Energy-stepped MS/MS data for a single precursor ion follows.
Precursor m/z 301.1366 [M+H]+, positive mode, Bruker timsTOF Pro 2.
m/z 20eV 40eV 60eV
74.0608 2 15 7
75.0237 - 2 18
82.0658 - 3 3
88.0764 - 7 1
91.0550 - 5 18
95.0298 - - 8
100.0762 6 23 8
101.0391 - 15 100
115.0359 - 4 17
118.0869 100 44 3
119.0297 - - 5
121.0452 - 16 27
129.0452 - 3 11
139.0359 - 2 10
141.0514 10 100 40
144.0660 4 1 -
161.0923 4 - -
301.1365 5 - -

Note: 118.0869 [C5H12NO2+] is the top peak at low CE, replaced by 101.0391 [C8H5+] once the energy is high.
1. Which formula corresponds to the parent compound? C14H18F2N2O3
2. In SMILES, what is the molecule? CC(NC(=O)N1CCOC(CO)C1)c1ccc(F)c(F)c1
